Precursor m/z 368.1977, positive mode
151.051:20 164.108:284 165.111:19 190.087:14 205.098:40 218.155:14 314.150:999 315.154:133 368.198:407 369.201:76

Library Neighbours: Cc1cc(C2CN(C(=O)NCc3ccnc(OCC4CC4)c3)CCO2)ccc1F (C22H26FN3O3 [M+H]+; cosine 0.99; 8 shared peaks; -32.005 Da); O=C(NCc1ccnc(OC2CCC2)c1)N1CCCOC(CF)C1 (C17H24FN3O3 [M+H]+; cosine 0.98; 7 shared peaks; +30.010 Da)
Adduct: [M+H]+
Candidate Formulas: C21H25N3O3 (+2.3 ppm), C17H31ClFNO4 (-5.8 ppm), C16H34ClN3S2 (+5.9 ppm), C16H31F2N3S2 (-6.3 ppm); 46 CHNOPSFCl formulas within 10 ppm
Formula: C21H25N3O3
Smiles: O=C(NCc1ccnc(OCC2CC2)c1)N1CCOC(c2ccccc2)C1
Name: N-{[2-(cyclopropylmethoxy)pyridin-4-yl]methyl}-2-phenylmorpholine-4-carboxamide
Instrument: Bruker timsTOF Pro 2
Collision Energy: 20 eV
Ccs: 196.6
